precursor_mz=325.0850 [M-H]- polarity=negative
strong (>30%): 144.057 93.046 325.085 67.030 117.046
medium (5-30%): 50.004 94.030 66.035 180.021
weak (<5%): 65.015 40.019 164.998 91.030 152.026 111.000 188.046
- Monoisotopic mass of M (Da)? 326.0934
- Formula: C17H15ClN4O
- Determine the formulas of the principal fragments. 144.057 C8H6N3-, 93.046 C5H5N2-, 67.030 C3H3N2-
- Canonical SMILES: c1cc(Cl)ccc1C(C)NC(=O)c1ccc(-n2cccn2)nc1
- Identity: N-[1-(4-chlorophenyl)ethyl]-6-(1H-pyrazol-1-yl)nicotinamide
- MS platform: Orbitrap ID-X, MSn scans merged into one pseudo-MS2
- Which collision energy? stepped or merged NCE 20/40/45/60
